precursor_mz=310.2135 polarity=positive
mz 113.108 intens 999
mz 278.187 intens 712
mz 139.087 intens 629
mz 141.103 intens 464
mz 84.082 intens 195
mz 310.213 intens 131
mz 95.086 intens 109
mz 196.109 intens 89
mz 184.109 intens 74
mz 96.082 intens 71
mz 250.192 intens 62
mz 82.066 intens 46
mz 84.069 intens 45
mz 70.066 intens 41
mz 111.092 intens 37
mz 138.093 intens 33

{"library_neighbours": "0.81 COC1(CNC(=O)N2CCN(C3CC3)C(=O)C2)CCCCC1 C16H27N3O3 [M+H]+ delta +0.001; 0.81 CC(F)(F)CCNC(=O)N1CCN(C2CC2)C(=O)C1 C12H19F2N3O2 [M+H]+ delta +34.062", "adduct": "[M+H]+", "neutral_mass": "309.2052", "candidate_formulas": "C9H27N9OS (+1.0 ppm), C16H27N3O3 (+3.2 ppm), C14H24FN7 (-4.8 ppm), C16H30ClF2N (+8.9 ppm); 15 CHNOPSFCl formulas within 10 ppm", "formula": "C16H27N3O3", "fragments": "278.187 C15H24N3O2+; 141.103 C7H13N2O+; 139.087 C7H11N2O+; 113.108 C6H13N2+; 84.082 C5H10N+", "neutral_losses": "CH4O (methanol) to 278.187", "rdbe": "5", "smiles": "COC1CCC(CNC(=O)N2CCN(C3CC3)C(=O)C2)CC1", "name": "4-cyclopropyl-N-[(4-methoxycyclohexyl)methyl]-3-oxopiperazine-1-carboxamide", "instrument": "Bruker timsTOF Pro 2", "collision_energy": "stepped 20/40/60 eV", "ccs": "167.4"}
